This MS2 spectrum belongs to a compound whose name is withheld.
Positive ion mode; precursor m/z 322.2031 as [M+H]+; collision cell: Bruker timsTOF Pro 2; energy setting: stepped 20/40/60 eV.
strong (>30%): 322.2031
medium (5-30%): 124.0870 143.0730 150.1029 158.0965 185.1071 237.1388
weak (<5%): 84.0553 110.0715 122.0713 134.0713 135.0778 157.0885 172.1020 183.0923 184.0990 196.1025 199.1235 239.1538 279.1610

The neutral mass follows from [M+H]+ as 322.2031 - 1.0073 = 321.1958 Da.
We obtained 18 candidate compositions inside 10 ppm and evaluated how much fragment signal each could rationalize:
C19H23N5 +1.5 ppm, 94%
C16H24FN5O -2.1 ppm, 71%
C18H28ClN3 -4.2 ppm, 65%
C16H27N5S -9.0 ppm, 74%
Given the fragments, C19H23N5 is the most plausible formula (+1.5 ppm; RDBE 11).
Consistent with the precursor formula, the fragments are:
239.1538 C16H19N2+, loss of C3H5N3
237.1388 C16H17N2+, loss of C3H7N3
185.1071 C12H13N2+, loss of C7H11N3
183.0923 C12H11N2+, loss of C7H13N3
158.0965 C11H12N+, loss of C8H12N4
150.1029 C8H12N3+, loss of C11H12N2
143.0730 C10H9N+, loss of C9H15N4
134.0713 C7H8N3+, loss of C12H16N2
124.0870 C6H10N3+, loss of C13H14N2
The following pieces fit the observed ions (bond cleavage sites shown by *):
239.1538 *C1CCN(c2c(C)c(C)nc3ccccc23)CC1
237.1388 *C1CCN(c2c(C)c(C)nc3ccccc23)CC1
158.0965 *c1c(C)c(C)nc2ccccc12
150.1029 *CCC(CC*)c1nncn1C
Annotation: Cc1nc2ccccc2c(N2CCC(c3nncn3C)CC2)c1C, C19H23N5
